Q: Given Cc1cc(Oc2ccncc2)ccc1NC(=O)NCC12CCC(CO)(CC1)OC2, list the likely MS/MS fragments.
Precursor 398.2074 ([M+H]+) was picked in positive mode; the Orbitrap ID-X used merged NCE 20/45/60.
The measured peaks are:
LARGE (above 30% of base peak): m/z 227.0817
MEDIUM (5-30%): m/z 96.0441,119.0852,199.0865,398.2070
SMALL (below 5%): m/z 79.0414,91.0540,107.0852,201.1025
